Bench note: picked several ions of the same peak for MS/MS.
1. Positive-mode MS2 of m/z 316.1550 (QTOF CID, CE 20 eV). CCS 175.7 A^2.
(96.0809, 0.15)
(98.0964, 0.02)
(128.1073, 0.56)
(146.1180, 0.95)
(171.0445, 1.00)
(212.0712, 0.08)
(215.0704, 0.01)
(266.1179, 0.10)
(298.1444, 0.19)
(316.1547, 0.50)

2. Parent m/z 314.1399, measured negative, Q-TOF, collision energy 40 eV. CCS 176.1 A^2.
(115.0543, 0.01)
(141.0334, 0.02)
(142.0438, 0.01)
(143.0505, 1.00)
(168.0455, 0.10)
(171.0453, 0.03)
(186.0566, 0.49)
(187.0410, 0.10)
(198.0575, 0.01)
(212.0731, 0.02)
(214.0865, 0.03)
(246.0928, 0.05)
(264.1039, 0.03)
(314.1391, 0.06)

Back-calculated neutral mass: 315.1477 from 316.1550 as [M+H]+; 315.1472 from 314.1399 as [M-H]-.
1. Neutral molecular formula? C18H21NO4
2. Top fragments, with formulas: from the [M+H]+ precursor, 298.1444 C18H20NO3+, 171.0445 C11H7O2+, 146.1180 C7H16NO2+, 128.1073 C7H14NO+, 96.0809 C6H10N+
3. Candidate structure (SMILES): C1CC(O)(COC)CCN1C(=O)c1cc2ccccc2cc1O
4. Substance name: 1-(3-hydroxynaphthalene-2-carbonyl)-4-(methoxymethyl)piperidin-4-ol
